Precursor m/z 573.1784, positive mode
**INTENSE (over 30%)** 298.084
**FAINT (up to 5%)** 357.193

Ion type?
[2M+Na]+
Elemental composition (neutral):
C10H17N3O4S
Instrument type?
Bruker timsTOF Pro 2
Which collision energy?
20 eV
Collision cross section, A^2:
217.4
